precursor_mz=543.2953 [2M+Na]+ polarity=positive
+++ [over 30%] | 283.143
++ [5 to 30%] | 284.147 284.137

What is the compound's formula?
C15H20N2O2
Which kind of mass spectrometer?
Bruker timsTOF Pro 2
Collision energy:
40 eV
Collision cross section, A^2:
235.9
